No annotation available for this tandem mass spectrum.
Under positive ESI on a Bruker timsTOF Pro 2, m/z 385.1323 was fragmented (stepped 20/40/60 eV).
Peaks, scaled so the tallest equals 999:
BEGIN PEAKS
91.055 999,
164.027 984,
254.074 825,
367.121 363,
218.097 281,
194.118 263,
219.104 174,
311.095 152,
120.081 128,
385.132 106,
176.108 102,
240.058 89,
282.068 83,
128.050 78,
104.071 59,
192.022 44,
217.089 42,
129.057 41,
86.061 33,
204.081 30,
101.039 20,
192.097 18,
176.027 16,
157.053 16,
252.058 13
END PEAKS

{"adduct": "[M+H]+", "formula": "C21H21ClN2O3", "smiles": "CC(CN(Cc1ccccc1)C(=O)Cc1c[nH]c2cc(Cl)ccc12)C(=O)O"}
